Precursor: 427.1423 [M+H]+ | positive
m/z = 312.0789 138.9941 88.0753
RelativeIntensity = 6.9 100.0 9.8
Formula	C23H23ClN2O4
Fragments	312.0789 C18H15ClNO2+, 138.9941 C7H4ClO+, 88.0753 C4H10NO+
Smiles	COc1ccc2c(c1)c(CC(=O)N1CCOCC1)c(C)n2C(=O)c1ccc(Cl)cc1
Instrument	Orbitrap ID-X
Collision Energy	NCE 30%
